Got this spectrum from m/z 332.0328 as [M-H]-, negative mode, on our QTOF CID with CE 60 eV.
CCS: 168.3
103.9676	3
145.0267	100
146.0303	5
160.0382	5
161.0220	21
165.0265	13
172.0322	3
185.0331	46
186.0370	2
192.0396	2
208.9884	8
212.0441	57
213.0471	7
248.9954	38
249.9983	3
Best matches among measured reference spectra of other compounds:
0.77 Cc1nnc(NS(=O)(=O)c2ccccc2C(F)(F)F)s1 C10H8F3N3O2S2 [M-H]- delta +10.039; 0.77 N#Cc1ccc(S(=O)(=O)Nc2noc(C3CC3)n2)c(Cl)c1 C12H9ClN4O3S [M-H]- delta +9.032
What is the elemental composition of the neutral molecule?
C12H10F3N3O3S
Which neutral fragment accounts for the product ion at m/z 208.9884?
C5H5N3O
Proposed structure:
COc1cnc(NS(=O)(=O)c2ccc(C(F)(F)F)cc2)nc1
Structure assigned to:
N-(5-methoxypyrimidin-2-yl)-4-(trifluoromethyl)benzene-1-sulfonamide
